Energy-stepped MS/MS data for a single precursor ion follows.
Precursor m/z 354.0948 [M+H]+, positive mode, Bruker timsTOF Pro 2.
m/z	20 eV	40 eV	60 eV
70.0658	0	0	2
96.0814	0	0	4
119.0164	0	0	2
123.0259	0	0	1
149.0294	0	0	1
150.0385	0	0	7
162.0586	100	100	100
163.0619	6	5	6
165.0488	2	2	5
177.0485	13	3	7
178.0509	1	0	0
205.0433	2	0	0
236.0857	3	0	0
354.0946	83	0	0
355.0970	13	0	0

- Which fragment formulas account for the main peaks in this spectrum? 177.0485 C9H9N2S+, 162.0586 C6H12NO2S+
- Predicted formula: C15H19N3O3S2
- Candidate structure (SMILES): Cc1ccc2nc(NC(=O)CN(C)C3CCS(=O)(=O)C3)sc2c1
- Name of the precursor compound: 2-[(1,1-dioxo-1lambda6-thiolan-3-yl)(methyl)amino]-N-(6-methyl-1,3-benzothiazol-2-yl)acetamide
